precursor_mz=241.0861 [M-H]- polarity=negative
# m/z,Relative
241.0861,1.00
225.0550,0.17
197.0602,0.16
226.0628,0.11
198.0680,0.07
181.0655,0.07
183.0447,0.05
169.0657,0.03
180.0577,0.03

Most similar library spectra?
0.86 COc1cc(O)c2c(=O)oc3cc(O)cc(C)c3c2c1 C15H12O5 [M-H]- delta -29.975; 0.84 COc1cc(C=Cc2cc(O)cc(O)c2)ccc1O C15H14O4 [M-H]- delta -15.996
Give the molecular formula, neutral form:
C15H14O3
Determine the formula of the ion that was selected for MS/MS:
C15H13O3-
Assign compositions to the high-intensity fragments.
226.0628 C14H10O3-; 225.0550 C14H9O3-; 198.0680 C13H10O2-; 197.0602 C13H9O2-; 181.0655 C13H9O-
What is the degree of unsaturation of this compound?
9
Structural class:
Phenylpropanoids and polyketides / Stilbenes
Predicted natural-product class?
Shikimates and Phenylpropanoids; Stilbenoids; Monomeric stilbenes
Structural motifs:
phenol, methoxy, benzene ring
Identify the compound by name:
Thunalbene
Best-matching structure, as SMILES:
COc1cc(O)cc(C=Cc2cccc(O)c2)c1
Source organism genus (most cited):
Pholidota
Which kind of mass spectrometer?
Orbitrap ID-X
Energy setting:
NCE 20/45/60 merged
